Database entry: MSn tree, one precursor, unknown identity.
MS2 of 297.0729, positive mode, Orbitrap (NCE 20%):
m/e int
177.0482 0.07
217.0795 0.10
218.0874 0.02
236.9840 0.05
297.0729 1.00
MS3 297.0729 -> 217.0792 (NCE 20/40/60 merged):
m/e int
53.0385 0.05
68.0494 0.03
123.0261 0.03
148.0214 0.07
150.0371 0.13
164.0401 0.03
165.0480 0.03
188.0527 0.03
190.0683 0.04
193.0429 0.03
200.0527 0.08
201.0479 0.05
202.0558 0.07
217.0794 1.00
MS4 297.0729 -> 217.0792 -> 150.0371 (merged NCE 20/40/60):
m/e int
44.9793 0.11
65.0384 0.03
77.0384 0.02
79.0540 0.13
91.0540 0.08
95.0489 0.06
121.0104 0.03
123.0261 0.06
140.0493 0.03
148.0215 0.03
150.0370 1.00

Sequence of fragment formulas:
C13H17N2O2S2+ -(CH4O2S)-> C12H13N2S+ -(C4H5N)-> C8H8NS+
1. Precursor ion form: [M+H]+
2. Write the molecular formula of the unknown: C13H16N2O2S2
3. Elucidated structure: Cc1cccc2nc(N3CCC(S(C)(=O)=O)C3)sc12
